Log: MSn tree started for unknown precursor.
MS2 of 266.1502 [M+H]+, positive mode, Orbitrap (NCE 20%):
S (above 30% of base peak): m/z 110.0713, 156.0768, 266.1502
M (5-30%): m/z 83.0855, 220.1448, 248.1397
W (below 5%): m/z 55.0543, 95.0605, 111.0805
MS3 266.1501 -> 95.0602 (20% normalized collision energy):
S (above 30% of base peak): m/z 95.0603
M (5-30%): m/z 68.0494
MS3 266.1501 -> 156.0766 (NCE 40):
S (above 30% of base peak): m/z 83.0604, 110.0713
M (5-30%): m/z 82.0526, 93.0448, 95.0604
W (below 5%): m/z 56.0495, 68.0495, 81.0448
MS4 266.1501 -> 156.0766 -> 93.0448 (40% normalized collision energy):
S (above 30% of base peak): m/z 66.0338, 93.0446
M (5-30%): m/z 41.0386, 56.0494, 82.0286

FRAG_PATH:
C13H20N3O3+ -(C8H13NO3)-> C5H7N2+
C13H20N3O3+ -(C7H10O)-> C6H10N3O2+ -(CH5NO2)-> C5H5N2+
formula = C13H19N3O3
smiles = CC1(C)CC(C(=O)NC(Cc2cnc[nH]2)C(=O)O)C1
